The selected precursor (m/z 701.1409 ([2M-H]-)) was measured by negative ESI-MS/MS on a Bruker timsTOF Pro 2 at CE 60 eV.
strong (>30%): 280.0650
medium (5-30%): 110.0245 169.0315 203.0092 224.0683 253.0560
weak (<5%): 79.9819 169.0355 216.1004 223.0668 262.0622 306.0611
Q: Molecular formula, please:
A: C14H16F3NO4S
Q: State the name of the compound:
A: 1-(3-methanesulfonyl-4-methylbenzoyl)-3-(trifluoromethyl)pyrrolidin-3-ol
Q: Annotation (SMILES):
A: Cc1ccc(C(=O)N2CCC(O)(C(F)(F)F)C2)cc1S(C)(=O)=O
